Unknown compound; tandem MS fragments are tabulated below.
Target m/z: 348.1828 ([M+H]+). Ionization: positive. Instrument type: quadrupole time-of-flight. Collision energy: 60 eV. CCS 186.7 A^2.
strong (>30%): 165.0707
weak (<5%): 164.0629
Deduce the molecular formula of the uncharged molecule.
C20H21N5O
Any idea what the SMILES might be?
O=c1nc(CN2CCN(C3c4ccccc4-c4ccccc43)CC2)[nH][nH]1
